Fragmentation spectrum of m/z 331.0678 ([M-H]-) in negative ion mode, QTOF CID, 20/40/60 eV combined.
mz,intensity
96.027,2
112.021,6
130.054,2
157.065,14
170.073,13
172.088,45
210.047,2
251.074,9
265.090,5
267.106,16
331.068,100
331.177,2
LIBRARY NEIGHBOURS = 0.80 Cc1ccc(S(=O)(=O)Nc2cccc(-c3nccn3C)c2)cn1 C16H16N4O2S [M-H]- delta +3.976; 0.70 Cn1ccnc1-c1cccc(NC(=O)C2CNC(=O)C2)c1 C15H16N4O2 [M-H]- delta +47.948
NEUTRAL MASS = 332.0743
FORMULA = C15H13FN4O2S
FRAGMENTS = 172.088 C10H10N3-, 170.073 C10H8N3-
GROUPS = aniline nitrogen, sulfonamide, benzene ring, pyridine, imidazole, aryl fluoride
SMILES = Cn1ccnc1-c1cccc(NS(=O)(=O)c2cncc(F)c2)c1
